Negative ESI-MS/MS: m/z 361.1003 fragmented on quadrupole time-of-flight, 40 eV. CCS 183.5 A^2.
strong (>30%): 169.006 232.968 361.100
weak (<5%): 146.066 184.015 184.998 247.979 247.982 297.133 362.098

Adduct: [M-H]-
Candidate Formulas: C15H23ClN2O4S (+2.4 ppm), C12H21ClF2N2O6 (+5.4 ppm), C29H14 (-5.5 ppm); 120 CHNOPSFCl formulas within 10 ppm
Formula: C15H23ClN2O4S
Groups: ester; methoxy; primary amine; sulfonamide; benzene ring; aryl chloride
Smiles: COC(=O)c1cc(Cl)cc(S(=O)(=O)NC(C)(CN)CC(C)C)c1
Name: methyl 3-[(1-amino-2,4-dimethylpentan-2-yl)sulfamoyl]-5-chlorobenzoate
